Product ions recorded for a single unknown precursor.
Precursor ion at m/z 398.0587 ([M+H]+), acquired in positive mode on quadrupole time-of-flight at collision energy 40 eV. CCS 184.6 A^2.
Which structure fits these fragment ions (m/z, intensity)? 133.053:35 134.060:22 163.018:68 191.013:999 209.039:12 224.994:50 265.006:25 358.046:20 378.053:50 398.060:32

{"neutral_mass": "397.0508", "precursor_ion": "C17H12F4N3O2S+", "fragments": "378.053 C17H11F3N3O2S+", "formula": "C17H11F4N3O2S", "rdbe": "12", "smiles": "COc1ccc(-c2nsc(NC(=O)c3ccc(F)cc3C(F)(F)F)n2)cc1"}
